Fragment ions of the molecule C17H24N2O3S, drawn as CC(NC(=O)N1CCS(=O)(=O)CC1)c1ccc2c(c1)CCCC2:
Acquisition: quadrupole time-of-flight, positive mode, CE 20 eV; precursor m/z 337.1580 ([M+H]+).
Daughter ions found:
136.0430 (8)[C4H10NO2S+] 159.1175 (100)[C12H15+] 205.0646 (6) 337.1585 (3)[C17H25N2O3S+]
Collision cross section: 186.0
